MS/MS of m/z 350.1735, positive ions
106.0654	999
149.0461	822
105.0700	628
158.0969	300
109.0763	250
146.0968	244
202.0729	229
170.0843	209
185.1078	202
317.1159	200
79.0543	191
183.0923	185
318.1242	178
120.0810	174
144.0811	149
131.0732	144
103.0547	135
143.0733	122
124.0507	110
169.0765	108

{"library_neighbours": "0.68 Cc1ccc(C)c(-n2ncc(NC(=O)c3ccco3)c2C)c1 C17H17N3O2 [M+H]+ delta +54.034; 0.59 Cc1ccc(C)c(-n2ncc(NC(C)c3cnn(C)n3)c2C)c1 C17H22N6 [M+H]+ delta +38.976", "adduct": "[M+H]+", "formula": "C18H19N7O", "fragments": "317.1159 C17H13N6O+; 185.1078 C12H13N2+; 170.0843 C11H10N2+; 149.0461 C6H5N4O+; 105.0700 C8H9+", "rdbe": "13", "smiles": "Cc1ccc(C)c(-n2ncc(Nc3nc4c(cnn4C)c(=O)[nH]3)c2C)c1", "instrument": "Orbitrap ID-X", "collision_energy": "NCE 60"}
